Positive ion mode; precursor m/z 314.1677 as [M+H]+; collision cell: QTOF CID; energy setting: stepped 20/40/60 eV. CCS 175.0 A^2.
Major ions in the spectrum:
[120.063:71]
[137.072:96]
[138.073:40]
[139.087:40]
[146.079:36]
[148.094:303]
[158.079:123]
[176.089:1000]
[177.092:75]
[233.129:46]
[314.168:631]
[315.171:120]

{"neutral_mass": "313.1602", "precursor_ion": "C15H22F2N3O2+", "fragments": "233.129 C13H17N2O2+, 176.089 C8H12F2NO+, 158.079 C8H10F2N+, 148.094 C7H12F2N+, 146.079 C7H10F2N+, 120.063 C5H8F2N+", "formula": "C15H21F2N3O2", "rdbe": "6", "groups": "amide, methoxy, tertiary amine, pyridine, piperidine", "smiles": "COc1ccc(NC(=O)C2CCN(CC(F)F)CC2)c(C)n1"}
